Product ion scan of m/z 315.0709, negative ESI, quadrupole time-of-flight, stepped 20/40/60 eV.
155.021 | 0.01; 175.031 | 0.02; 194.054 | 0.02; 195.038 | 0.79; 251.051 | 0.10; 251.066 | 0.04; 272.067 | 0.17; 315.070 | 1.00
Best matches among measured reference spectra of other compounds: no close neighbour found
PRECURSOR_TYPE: [M-H]-
Possible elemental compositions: C15H10F2N4O2 (+3.1 ppm), C17H17ClN2S (-6.1 ppm), C11H19Cl2FN2O3 (+7.9 ppm); 65 CHNOPSFCl formulas within 10 ppm
Which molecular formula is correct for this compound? C15H10F2N4O2
Annotated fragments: 195.038 C9H5F2N2O-
Identify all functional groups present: amide, benzene ring, pyridine, pyrimidine
SMILES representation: NC(=O)c1cncc(Oc2nc(C(F)F)nc3ccccc23)c1
